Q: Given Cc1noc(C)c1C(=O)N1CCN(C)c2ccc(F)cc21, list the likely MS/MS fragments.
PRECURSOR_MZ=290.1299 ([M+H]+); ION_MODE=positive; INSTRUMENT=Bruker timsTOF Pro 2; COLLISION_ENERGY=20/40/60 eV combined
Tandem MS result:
[(82.0291,36%),(124.0402,71%),(124.0564,25%),(149.0518,49%),(150.0594,49%),(164.0750,22%),(165.0830,100%),(207.0934,13%),(231.0923,11%),(247.1121,15%),(248.1197,58%),(290.1297,26%)]
Ion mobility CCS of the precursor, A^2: 162.8
